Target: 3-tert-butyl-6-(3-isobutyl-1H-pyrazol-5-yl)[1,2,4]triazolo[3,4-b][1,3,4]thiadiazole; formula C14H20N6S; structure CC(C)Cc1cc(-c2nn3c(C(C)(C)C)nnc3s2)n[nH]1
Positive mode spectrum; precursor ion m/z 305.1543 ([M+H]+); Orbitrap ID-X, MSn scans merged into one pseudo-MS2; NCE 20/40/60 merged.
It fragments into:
57.0698	6
66.0337	3
84.0807	3
94.9949	3
121.0508	13
122.0587	7
124.0089	7
163.0979	5
167.0638	21
249.0918	5
305.1543	100
